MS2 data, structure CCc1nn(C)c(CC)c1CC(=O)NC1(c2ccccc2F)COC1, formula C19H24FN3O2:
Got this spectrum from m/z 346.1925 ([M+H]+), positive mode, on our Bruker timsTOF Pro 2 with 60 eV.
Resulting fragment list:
major (>30%): 151.1235; 123.0922. moderate (5-30%): 136.0998; 135.0919; 96.0810; 121.0763; 179.1185. minor (<5%): 138.0719; 82.0656; 77.0392.
Ion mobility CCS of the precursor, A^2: 185.3
